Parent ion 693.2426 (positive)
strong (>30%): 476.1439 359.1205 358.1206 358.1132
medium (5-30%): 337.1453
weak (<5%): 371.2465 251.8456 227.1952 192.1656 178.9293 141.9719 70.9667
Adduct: [2M+Na]+
Formula: C19H17N3O3
Precursor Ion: C38H34N6NaO6+
Instrument: Bruker timsTOF Pro 2
Collision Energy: 20/40/60 eV combined
Ccs: 243.9
